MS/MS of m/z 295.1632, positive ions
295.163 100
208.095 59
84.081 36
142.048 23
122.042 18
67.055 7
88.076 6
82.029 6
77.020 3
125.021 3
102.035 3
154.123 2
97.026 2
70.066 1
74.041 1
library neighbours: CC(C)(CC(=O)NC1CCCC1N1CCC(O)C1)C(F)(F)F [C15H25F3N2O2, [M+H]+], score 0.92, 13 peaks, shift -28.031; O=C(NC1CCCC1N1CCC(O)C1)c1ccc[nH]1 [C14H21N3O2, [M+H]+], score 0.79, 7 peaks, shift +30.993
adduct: [M+H]+
candidate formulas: C13H21F3N2O2 (+1.4 ppm), C10H23ClN6O2 (-4.0 ppm), C15H28ClFS (-8.5 ppm); 21 CHNOPSFCl formulas within 10 ppm
formula: C13H21F3N2O2
rdbe: 3
smiles: C(CC(=O)NC1CCCC1N1CCC(O)C1)C(F)(F)F
instrument: Bruker timsTOF Pro 2
collision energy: stepped 20/40/60 eV
ccs: 162.7
